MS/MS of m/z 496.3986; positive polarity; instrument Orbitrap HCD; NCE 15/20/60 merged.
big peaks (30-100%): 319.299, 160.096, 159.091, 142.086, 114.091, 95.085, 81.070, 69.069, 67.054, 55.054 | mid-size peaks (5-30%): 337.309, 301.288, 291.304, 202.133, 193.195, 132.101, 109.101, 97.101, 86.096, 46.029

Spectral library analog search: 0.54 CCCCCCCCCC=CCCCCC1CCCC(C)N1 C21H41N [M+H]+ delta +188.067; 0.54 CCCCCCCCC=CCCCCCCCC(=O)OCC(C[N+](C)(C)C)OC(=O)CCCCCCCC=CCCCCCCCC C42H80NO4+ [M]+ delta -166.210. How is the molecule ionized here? [M+H]+. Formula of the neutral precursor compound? C29H53NO5. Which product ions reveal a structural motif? 86.096 = leucine/isoleucine immonium. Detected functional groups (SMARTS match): ester, lactone, long alkyl chain. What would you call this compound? orlistat. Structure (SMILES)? C(CCC)CCC1C(=O)OC1CC(CCCCCCCCCCC)OC(=O)C(CC(C)C)NC=O.
